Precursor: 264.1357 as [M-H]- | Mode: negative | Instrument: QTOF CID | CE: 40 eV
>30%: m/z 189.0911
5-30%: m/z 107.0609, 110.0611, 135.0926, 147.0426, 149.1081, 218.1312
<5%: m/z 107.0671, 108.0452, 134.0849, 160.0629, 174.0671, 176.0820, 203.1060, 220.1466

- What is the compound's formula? C13H19N3O3
- Structure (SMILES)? CCN(CC(=O)O)C(=O)c1cnc(C)nc1C(C)C
- So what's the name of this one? 2-{N-ethyl-1-[2-methyl-4-(propan-2-yl)pyrimidin-5-yl]formamido}acetic acid
